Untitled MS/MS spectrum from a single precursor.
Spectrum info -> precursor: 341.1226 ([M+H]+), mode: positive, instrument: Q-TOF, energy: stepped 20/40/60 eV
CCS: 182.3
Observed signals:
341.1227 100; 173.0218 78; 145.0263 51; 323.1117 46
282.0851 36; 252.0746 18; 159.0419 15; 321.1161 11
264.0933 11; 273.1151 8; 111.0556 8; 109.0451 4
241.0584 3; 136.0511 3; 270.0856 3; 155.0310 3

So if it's [M+H]+, the molecule itself is 341.1226 - 1.0073 = 340.1153 Da.
76 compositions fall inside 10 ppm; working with C15H15F3N4O2 (+1.8 ppm; RDBE 9).
Here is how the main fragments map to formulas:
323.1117 C15H14F3N4O+, loss of water (H2O)
282.0851 C13H11F3N3O+, loss of C2H5NO
252.0746 C12H9F3N3+, loss of C3H7NO2
173.0218 C8H4F3O+, loss of C7H12N4O
145.0263 C7H4F3+, loss of C8H12N4O2
Bond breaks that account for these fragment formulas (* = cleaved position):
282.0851 *Cn1nc(NC(=O)c2ccc(C(F)F)c(F)c2)cc1C
173.0218 *C(=O)c1ccc(C(F)F)c(F)c1
145.0263 *c1ccc(C(F)F)c(F)c1
We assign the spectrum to 4-(difluoromethyl)-3-fluoro-N-{5-methyl-1-[(methylcarbamoyl)methyl]-1H-pyrazol-3-yl}benzamide, formula C15H15F3N4O2, SMILES CNC(=O)Cn1nc(NC(=O)c2ccc(C(F)F)c(F)c2)cc1C.
